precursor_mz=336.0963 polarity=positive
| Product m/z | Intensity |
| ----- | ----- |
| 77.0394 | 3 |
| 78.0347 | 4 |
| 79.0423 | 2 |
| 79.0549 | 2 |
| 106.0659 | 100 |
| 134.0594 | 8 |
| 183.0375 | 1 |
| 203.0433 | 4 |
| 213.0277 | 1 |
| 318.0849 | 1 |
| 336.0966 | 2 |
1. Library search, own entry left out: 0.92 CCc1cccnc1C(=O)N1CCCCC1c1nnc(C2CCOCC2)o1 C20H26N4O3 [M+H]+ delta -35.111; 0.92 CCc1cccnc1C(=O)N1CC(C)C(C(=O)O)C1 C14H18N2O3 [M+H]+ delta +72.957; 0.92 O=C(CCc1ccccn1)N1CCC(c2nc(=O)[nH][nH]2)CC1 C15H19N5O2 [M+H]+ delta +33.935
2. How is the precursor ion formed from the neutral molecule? [M+H]+
3. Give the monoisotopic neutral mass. 335.0882
4. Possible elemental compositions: C11H15F6N3S (-0.2 ppm), C11H18FN5O2S2 (+1.3 ppm), C16H12F3N3O2 (+2.6 ppm), C22H10FN3 (+9.4 ppm); 81 CHNOPSFCl formulas within 10 ppm
5. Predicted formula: C16H12F3N3O2
6. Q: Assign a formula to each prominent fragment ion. 203.0433 C8H6F3N2O+; 134.0594 C8H8NO+
7. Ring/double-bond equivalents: 11
8. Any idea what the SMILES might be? CC(C(=O)Nc1cccc2oc(C(F)(F)F)nc12)c1cccnc1
9. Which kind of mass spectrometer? Bruker timsTOF Pro 2
10. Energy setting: 40 eV
11. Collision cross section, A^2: 175.1
